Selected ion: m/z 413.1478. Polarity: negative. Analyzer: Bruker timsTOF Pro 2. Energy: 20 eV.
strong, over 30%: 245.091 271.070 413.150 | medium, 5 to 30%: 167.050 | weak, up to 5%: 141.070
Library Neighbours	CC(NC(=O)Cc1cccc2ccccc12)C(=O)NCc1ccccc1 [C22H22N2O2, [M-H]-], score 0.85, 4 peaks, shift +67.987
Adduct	[M-H]-
Candidate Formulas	C23H21F3N2O2 (-1.1 ppm), C11H27N8O5PS (-2.9 ppm), C14H23N8O5P (+5.2 ppm); 164 CHNOPSFCl formulas within 10 ppm
Formula	C23H21F3N2O2
Fragments	271.070 C12H10F3N2O2-, 245.091 C11H12F3N2O-, 167.050 C12H7O-
Smiles	CC(NC(=O)CNC(=O)Cc1cccc2ccccc12)c1cccc(C(F)(F)F)c1
